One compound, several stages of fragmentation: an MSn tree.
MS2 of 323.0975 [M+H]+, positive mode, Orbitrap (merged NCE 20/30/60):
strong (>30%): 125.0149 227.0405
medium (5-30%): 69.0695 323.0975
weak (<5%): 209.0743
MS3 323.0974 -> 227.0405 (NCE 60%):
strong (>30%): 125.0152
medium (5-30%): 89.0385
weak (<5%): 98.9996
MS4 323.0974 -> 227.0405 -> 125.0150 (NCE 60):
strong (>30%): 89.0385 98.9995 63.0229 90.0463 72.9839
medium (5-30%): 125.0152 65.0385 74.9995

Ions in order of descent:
C16H20ClN2OS+ -(C6H8O)-> C10H12ClN2S+ -(C3H6N2S)-> C7H6Cl+
{"formula": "C16H19ClN2OS", "smiles": "O=C(C1CCCC1)N1CCN=C1SCc1ccc(Cl)cc1"}
